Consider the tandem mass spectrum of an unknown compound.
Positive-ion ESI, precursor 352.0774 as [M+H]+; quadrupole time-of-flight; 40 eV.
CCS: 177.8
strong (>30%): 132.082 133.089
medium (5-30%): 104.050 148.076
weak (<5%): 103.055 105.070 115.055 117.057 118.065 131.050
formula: C17H18ClNO3S
smiles: COc1cc(C)c(Cl)cc1S(=O)(=O)N1CCCc2ccccc21
